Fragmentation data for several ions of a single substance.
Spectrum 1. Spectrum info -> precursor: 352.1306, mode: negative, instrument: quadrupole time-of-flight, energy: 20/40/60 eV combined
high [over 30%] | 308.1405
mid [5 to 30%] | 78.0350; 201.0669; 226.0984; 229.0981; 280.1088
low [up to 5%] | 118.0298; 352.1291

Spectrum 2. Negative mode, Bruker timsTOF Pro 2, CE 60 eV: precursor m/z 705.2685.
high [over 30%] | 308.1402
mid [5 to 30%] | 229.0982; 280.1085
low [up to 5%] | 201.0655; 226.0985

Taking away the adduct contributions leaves 353.1379 from 352.1306 as [M-H]-; 353.1379 from 705.2685 as [2M-H]-.
Q: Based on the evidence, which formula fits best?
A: C19H19N3O4
Q: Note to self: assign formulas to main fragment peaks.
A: from the [2M-H]- precursor, 308.1402 C18H18N3O2-, 280.1085 C16H14N3O2-, 229.0982 C13H13N2O2-, 226.0985 C13H12N3O-
Q: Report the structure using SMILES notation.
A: O=C(Nc1cccc(CNC(=O)C2(C(=O)O)CCC2)c1)c1ccncc1
